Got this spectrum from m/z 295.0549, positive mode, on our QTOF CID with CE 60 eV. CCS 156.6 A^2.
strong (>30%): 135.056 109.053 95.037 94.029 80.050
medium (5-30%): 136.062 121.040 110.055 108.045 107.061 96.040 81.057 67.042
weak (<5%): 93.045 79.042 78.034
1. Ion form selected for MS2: [M+H]+
2. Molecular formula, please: C13H11FN2O3S
3. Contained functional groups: sulfonamide; benzene ring; pyridine; aryl fluoride
4. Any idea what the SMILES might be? O=S(=O)(c1ccccc1F)N1CCOc2ncccc21
5. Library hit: 1-(2-fluorobenzenesulfonyl)-1H,2H,3H-pyrido[2,3-b][1,4]oxazine
